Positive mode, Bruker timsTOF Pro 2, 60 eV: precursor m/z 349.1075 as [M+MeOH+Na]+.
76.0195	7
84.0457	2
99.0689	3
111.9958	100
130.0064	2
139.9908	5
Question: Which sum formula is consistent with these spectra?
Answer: C15H18O4S
Question: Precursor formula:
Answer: C16H22NaO5S+
Question: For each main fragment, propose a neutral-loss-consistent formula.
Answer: 111.9958 C3H5NaOS+
Question: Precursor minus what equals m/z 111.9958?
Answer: C13H17O4
Question: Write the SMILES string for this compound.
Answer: c1(C)cc2oc(=O)cc(CSCC(O)CO)c2cc1C
Question: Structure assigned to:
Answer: 4-{[(2,3-dihydroxypropyl)sulfanyl]methyl}-6,7-dimethyl-2H-chromen-2-one
